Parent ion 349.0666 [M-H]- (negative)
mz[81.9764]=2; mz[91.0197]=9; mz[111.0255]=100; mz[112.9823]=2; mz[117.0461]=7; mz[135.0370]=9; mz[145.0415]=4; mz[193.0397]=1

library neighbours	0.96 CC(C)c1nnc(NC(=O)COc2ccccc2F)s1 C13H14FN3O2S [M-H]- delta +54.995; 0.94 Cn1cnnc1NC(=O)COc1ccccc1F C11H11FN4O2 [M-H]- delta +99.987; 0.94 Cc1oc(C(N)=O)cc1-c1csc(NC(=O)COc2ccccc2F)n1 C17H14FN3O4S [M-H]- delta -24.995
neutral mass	350.0737
formula	C16H15FN2O4S
fragments	111.0255 C6H4FO-
groups	ester, amide, benzene ring, thiazole, aryl fluoride
name	prop-2-en-1-yl 2-[2-(2-fluorophenoxy)acetamido]-4-methyl-1,3-thiazole-5-carboxylate
smiles	C=CCOC(=O)c1sc(NC(=O)COc2ccccc2F)nc1C
instrument	Bruker timsTOF Pro 2
collision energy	60 eV
ccs	185.6
